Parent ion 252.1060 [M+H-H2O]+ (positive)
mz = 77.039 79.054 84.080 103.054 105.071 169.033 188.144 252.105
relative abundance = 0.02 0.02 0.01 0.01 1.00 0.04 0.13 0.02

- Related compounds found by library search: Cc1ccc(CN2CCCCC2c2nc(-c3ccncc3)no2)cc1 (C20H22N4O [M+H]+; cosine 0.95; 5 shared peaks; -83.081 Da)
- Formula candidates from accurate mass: C13H19NO3S (+2.7 ppm), C9H18F2N3O2P (-4.4 ppm), C12H22Cl2FN (-7.6 ppm); 16 CHNOPSFCl formulas within 10 ppm
- Candidate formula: C13H19NO3S
- Best-matching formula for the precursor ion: C13H18NO2S+
- Fragment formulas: 169.033 C8H9O2S+; 105.071 C8H9+
- What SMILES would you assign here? O=S(=O)(CCc1ccccc1)NC1CCCC1O
- Which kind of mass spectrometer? Bruker timsTOF Pro 2
- Which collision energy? 20 eV
- Collision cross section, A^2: 151.3
